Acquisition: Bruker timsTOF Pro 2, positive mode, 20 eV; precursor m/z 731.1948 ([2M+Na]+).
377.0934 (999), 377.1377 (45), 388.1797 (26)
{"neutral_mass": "354.1038", "formula": "C19H18N2O3S", "fragments": "377.0934 C19H18N2NaO3S+"}
